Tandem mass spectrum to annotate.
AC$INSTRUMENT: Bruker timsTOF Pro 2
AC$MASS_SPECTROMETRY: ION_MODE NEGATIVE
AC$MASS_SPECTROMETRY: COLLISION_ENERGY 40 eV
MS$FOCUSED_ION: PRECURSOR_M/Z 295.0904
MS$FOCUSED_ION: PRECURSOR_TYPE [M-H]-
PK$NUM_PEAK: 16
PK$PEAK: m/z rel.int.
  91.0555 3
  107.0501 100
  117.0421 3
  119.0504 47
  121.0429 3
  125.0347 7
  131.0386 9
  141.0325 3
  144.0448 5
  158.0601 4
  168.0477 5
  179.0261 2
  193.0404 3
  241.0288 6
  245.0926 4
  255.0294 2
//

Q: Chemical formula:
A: C14H14F2N2O3
Q: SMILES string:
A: Cc1cc(C(=O)NCCc2ccccc2OC(F)F)on1
